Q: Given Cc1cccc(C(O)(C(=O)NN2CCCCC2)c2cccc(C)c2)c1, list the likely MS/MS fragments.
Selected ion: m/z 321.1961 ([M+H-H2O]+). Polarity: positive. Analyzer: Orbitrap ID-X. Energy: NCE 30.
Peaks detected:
Tall, above 30% of base peak: 84.080 / 99.091 / 154.041 / 195.117
